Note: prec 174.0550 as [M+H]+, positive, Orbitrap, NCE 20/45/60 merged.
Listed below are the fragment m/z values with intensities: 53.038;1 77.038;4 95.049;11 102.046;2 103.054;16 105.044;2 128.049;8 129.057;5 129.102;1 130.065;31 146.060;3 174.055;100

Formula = C10H7NO2
Name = Quinoline-5-carboxylic acid
Smiles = O=C(O)c1cccc2ncccc12
